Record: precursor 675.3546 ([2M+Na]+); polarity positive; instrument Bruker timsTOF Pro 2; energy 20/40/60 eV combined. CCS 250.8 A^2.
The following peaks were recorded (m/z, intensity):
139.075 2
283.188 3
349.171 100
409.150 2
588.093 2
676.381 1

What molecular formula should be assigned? C14H25F3N2O3. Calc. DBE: 2. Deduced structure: CC(C)(C)CC(CO)NC(=O)C1COCCN1CC(F)(F)F.
